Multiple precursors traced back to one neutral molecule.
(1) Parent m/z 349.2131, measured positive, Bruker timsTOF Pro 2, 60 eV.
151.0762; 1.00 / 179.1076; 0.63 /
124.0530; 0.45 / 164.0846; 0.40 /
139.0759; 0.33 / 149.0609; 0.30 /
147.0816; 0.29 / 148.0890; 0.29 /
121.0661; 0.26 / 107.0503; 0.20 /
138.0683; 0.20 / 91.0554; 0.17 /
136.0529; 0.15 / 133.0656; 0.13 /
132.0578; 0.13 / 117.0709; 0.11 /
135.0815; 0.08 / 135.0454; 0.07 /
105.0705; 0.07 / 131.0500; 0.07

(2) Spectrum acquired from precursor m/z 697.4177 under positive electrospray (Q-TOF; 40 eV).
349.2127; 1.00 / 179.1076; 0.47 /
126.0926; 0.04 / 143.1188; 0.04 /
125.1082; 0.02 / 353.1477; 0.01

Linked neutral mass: 348.2058 from 349.2131 as [M+H]+; 348.2052 from 697.4177 as [2M+H]+
Elemental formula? C19H28N2O4. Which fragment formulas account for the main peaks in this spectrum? from the [2M+H]+ precursor, 349.2127 C19H29N2O4+; 179.1076 C11H15O2+; 143.1188 C7H15N2O+; 126.0926 C7H12NO+. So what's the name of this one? 2-(3,4-dimethoxyphenyl)-N-(2,2-dimethyl-6-oxopiperidin-3-yl)-2-methylpropanamide. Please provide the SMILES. COc1ccc(C(C)(C)C(=O)NC2CCC(=O)NC2(C)C)cc1OC.
